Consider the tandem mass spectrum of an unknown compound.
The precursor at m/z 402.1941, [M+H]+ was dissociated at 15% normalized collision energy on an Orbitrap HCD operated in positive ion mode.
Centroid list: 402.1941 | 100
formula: C22H28ClN3O2
smiles: N(CC1CCN(c2ccnc(C)c2)CC1)C(=O)C(C)(C)Oc1ccc(Cl)cc1
